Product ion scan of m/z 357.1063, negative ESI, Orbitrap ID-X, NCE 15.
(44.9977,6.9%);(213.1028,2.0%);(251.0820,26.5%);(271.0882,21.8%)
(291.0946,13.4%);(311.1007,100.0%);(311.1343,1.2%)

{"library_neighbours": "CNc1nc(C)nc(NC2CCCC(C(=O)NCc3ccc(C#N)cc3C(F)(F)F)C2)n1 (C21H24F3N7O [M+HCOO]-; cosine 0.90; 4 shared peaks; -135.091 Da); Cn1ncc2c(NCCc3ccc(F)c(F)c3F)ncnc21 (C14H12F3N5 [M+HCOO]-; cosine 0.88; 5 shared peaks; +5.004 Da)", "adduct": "[M+HCOO]-", "neutral_mass": "312.1086", "formula": "C15H15F3N2O2", "precursor_ion": "C16H16F3N2O4-", "neutral_losses": "CH2O2 (formic acid from the adduct) to 311.1007", "smiles": "N#CCCCNC(=O)C1Cc2ccccc2OC1C(F)(F)F", "name": "rac-(2R,3R)-N-(3-cyanopropyl)-2-(trifluoromethyl)-3,4-dihydro-2H-1-benzopyran-3-carboxamide"}
